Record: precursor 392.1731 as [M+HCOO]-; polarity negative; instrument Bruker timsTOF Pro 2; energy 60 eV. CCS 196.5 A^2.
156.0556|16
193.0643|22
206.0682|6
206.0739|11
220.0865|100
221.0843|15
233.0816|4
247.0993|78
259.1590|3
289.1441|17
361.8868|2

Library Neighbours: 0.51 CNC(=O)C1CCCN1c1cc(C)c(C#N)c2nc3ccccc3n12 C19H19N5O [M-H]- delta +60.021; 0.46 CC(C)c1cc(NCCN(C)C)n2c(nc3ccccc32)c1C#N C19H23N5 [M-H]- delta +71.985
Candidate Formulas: C20H21N5O (+0.8 ppm), C19H26ClN3O (-4.4 ppm), C9H23F2N7O5 (+5.8 ppm); 41 CHNOPSFCl formulas within 10 ppm
Formula: C20H21N5O
Fragments: 289.1441 C18H17N4-; 247.0993 C15H11N4-; 220.0865 C14H10N3-
Groups: amide, nitrile, benzene ring, pyridine, piperidine, imidazole
Smiles: CNC(=O)C1CCCN(c2cc(C)c(C#N)c3nc4ccccc4n23)C1
